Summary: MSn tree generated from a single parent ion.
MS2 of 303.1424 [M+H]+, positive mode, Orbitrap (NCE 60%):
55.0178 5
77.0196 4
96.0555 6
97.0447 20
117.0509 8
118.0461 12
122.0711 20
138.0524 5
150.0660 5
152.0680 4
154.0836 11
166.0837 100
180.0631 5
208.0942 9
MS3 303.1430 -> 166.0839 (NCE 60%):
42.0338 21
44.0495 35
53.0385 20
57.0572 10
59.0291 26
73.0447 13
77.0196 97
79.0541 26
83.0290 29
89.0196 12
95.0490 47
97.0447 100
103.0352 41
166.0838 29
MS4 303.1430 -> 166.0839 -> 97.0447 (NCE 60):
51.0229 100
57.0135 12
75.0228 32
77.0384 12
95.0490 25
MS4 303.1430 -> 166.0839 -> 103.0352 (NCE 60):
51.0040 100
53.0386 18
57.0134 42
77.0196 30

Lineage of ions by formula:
C13H18F3N4O+ -(C6H7N3O)-> C7H11F3N+ -(CH5F2N)-> C6H6F+
C13H18F3N4O+ -(C6H7N3O)-> C7H11F3N+ -(C2H6FN)-> C5H5F2+
What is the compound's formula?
C13H17F3N4O
Translate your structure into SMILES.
O=C(C1CCc2nncn2C1)N1CCC(C(F)(F)F)CC1
